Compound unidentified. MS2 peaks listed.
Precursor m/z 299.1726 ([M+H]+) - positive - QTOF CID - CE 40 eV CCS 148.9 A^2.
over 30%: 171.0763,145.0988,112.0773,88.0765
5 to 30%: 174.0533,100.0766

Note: [M+H]+ assumed; M = 299.1726 - 1.0073 = 298.1653 Da.
Of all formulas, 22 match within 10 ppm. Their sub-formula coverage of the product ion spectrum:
C13H22N4O4 +4.1 ppm, 97%
C8H20F2N8O2 -8.1 ppm, 97%
C9H24FN6O2P -9.8 ppm, 97%
Fragment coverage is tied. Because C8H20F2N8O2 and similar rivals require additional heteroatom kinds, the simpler C13H22N4O4 is chosen (+4.1 ppm; RDBE 5).
Annotated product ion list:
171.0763 C7H11N2O3+, loss of C6H12N2O
145.0988 C6H13N2O2+, loss of C7H10N2O2
112.0773 C6H10NO+, loss of C7H13N3O3
100.0766 C5H10NO+, loss of C8H13N3O3; methylene-morpholinium
88.0765 C4H10NO+, loss of C9H13N3O3
Each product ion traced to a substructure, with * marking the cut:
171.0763 *C(=O)NCC(=O)N1CCOCC1
145.0988 *NCC(=O)N1CCOCC1
112.0773 *C1CCC(=O)NC1C
100.0766 *CCC(=O)NC(*)C
Hit: 3-(2-methyl-6-oxopiperidin-3-yl)-1-[2-(morpholin-4-yl)-2-oxoethyl]urea, C13H22N4O4, CC1NC(=O)CCC1NC(=O)NCC(=O)N1CCOCC1
